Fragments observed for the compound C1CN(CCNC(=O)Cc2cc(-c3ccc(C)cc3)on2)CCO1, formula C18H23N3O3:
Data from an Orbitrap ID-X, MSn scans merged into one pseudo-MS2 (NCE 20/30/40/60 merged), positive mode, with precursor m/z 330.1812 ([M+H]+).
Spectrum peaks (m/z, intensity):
#Mass;height;annotation
45.0335;8;C2H5O+
65.0385;6;C5H5+
91.0541;8;C7H7+
105.0697;10;
114.0912;6;C6H12NO+
115.0541;3;
117.0697;10;
119.0490;18;
119.0602;3;
123.0552;26;C6H7N2O+
130.0650;6;C9H8N+
131.0728;10;C9H9N+
131.1177;4;C6H15N2O+
144.0806;4;C10H10N+
172.0757;9;C11H10NO+
199.0867;16;C12H11N2O+
200.0706;3;C12H10NO2+
225.1025;4;C14H13N2O+
243.1129;100;C14H15N2O2+
330.1810;49;C18H24N3O3+
